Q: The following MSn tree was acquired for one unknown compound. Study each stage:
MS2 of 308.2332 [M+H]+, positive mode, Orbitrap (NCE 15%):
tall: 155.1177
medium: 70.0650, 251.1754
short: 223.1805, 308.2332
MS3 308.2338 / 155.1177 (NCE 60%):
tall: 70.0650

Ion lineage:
C17H30N3O2+, minus C9H15NO gives C8H15N2O+
FORMULA: C17H29N3O2
SMILES: CC(NC(=O)N1CCCC1C(=O)NC1CC1)C1CCCCC1
